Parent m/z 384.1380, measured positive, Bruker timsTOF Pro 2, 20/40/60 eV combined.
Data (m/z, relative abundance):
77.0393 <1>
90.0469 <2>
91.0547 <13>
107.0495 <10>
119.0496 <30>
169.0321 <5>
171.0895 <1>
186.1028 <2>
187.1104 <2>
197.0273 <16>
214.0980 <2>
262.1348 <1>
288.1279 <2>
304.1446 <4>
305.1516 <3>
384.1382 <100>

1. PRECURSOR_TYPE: [M+H]+
2. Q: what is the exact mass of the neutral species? 383.1304
3. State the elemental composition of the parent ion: C20H22N3O3S+
4. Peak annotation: 304.1446 C19H18N3O+; 197.0273 C9H9O3S+; 169.0321 C8H9O2S+; 119.0496 C8H7O+; 91.0547 C7H7+
5. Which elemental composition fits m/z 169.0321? C8H9O2S+
6. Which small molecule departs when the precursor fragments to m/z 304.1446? CH4O2S
7. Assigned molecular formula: C20H21N3O3S
8. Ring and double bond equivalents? 12
9. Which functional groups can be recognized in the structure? amide, benzene ring, pyrazole
10. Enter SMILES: Cc1cc(C)n(-c2cccc(NC(=O)c3cc(S(C)(=O)=O)ccc3C)c2)n1
